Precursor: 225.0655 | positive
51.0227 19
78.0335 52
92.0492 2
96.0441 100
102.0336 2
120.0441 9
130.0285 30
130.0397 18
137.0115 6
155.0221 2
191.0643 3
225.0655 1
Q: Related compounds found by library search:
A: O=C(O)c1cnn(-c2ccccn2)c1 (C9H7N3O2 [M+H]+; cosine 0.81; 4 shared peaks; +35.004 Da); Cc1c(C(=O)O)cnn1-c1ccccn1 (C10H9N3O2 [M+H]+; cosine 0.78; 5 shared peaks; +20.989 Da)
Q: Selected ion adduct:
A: [M+H-H2O]+
Q: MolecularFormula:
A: C13H10N2O3
Q: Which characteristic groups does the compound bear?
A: carboxylic acid, amide, benzene ring, pyridine
Q: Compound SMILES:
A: O=C(O)c1ccccc1C(=O)Nc1ccccn1
Q: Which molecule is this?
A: 2-[(pyridin-2-yl)carbamoyl]benzoic acid
Q: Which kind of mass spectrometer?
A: Orbitrap ID-X
Q: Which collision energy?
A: 60% (normalized)
